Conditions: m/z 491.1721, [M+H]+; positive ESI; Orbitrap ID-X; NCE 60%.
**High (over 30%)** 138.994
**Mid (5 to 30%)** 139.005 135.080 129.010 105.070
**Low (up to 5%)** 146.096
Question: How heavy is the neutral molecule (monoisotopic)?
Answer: 490.1659
Question: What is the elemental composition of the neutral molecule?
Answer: C28H27ClN2O4
Question: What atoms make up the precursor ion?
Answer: C28H28ClN2O4+
Question: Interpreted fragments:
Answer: 138.994 C7H4ClO+, 135.080 C9H11O+, 105.070 C8H9+
Question: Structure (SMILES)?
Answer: CCc1ccc(N2C(=O)CC(N(CCc3ccc(OC)cc3)C(=O)c3ccc(Cl)cc3)C2=O)cc1
Question: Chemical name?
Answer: 4-chloro-N-[1-(4-ethylphenyl)-2,5-dioxopyrrolidin-3-yl]-N-[2-(4-methoxyphenyl)ethyl]benzamide
